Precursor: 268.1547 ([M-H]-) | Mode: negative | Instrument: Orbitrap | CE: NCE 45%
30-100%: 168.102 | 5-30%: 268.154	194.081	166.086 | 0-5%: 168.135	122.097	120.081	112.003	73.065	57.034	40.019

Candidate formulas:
C9H24ClN5O2 (+0.5 ppm), C8H24N5O3P (+1.1 ppm), C14H23NO4 (-2.7 ppm); 6 CHNOPSFCl formulas within 5 ppm
What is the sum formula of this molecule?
C14H23NO4
Record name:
Boc-L-Octahydroindole-2-carboxylic acid
Give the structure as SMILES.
C(=O)(OC(C)(C)C)N1C(C(=O)O)CC2CCCCC21
